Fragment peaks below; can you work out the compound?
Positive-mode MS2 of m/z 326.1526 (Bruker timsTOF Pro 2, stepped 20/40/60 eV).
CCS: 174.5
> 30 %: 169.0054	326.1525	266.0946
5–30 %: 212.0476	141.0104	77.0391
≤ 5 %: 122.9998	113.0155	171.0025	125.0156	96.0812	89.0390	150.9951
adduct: [M+H]+
neutral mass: 325.1445
precursor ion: C17H25ClNO3+
diagnostic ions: 125.0156 = chlorobenzyl; 77.0391 = phenyl
formula: C17H24ClNO3
groups: carboxylic acid, tertiary amine, benzene ring, aryl chloride
smiles: CCCOC1CCCN(Cc2cc(C(=O)O)ccc2Cl)CC1
